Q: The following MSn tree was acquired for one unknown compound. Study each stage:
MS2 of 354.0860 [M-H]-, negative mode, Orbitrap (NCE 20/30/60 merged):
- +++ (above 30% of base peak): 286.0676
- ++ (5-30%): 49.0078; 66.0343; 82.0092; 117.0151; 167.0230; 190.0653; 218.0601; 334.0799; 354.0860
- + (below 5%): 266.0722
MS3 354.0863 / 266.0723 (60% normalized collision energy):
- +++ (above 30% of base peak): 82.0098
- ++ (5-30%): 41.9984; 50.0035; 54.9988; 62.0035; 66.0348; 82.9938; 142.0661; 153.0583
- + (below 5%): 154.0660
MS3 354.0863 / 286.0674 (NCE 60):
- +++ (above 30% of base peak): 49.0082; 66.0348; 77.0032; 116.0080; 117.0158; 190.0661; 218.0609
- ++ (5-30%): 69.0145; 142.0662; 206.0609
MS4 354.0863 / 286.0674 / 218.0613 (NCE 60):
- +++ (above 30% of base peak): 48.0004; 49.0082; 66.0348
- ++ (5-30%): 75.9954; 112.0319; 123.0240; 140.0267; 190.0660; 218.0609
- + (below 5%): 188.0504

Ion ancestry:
C16H12F4N3O2-, minus CH3F3O gives C15H9FN3O-
FORMULA	C16H13F4N3O2
SMILES	O=C(c1ccccc1-n1cccc1)N1N=C(C(F)F)CC1(O)C(F)F
